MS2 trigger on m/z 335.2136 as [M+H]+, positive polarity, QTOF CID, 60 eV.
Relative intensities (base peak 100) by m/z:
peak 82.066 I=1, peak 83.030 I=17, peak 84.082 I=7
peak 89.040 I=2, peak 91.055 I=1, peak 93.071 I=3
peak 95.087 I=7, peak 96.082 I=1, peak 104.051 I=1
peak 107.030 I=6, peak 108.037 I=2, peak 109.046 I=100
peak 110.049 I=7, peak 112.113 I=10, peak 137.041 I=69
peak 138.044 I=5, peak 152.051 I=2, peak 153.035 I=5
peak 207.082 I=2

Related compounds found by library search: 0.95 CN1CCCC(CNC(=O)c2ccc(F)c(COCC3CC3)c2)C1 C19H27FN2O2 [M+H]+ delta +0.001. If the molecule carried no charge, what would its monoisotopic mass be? 334.2057. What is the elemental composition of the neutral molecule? C19H27FN2O2. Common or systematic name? 1-(1-{3-[(cyclopropylmethoxy)methyl]-4-fluorobenzoyl}piperidin-2-yl)ethan-1-amine. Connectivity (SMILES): CC(N)C1CCCCN1C(=O)c1ccc(F)c(COCC2CC2)c1.
